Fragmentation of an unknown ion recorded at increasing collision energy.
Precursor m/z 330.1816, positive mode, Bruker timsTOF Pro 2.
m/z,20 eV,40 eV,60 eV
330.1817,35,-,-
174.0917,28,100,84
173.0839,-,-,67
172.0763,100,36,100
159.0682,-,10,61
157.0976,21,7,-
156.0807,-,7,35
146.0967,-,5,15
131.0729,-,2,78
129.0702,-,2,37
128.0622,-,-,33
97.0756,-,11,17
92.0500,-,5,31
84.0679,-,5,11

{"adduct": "[M+H]+", "fragments": "174.0917 C11H12NO+; 173.0839 C11H11NO+; 172.0763 C11H10NO+; 159.0682 C10H9NO+; 157.0976 C7H13N2O2+; 156.0807 C11H10N+; 146.0967 C10H12N+; 131.0729 C9H9N+", "formula": "C18H23N3O3", "smiles": "COCC(=O)N1CCN(Cc2ccc(O)c3nc(C)ccc23)CC1", "name": "1-{4-[(8-hydroxy-2-methylquinolin-5-yl)methyl]piperazin-1-yl}-2-methoxyethan-1-one"}
